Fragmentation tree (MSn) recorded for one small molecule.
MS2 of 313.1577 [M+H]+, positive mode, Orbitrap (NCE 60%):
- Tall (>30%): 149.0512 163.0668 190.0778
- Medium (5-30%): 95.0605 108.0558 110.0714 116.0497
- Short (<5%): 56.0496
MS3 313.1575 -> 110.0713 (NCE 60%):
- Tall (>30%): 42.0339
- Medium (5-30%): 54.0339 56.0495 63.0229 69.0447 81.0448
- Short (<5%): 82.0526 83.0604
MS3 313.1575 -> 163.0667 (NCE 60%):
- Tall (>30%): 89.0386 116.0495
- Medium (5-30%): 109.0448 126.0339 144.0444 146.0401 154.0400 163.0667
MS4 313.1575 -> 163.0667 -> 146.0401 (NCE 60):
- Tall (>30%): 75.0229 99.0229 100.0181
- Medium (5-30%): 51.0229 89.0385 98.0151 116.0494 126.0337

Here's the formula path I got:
C16H18FN6+ -(C11H10FN3)-> C5H8N3+
{"formula": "C16H17FN6", "smiles": "Cn1cc(N2CCN(c3ncnc4c(F)cccc34)CC2)cn1", "name": "8-fluoro-4-[4-(1-methyl-1H-pyrazol-4-yl)piperazin-1-yl]quinazoline"}
